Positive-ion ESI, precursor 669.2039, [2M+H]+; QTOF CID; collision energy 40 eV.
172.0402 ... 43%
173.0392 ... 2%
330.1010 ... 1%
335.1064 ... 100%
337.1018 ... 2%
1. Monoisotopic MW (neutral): 334.0987
2. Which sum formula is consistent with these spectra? C16H18N2O4S
3. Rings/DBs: 9
4. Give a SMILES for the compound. CC1CCS(=O)(=O)CCN1C(=O)c1cccc2ccc(O)nc12
